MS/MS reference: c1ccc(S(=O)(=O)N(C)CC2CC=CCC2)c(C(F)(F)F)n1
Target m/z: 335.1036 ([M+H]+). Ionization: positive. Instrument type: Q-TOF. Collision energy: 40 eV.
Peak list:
Dominant: 128.0316; 148.0377 [C6H5F3N+]; 95.0866 [C7H11+]; 201.0134 [C7H6FN2O2S+]
Intermediate: 70.0655 [C4H8N+]; 124.1131 [C8H14N+]; 164.0325; 147.0300
CCS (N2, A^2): 169.9
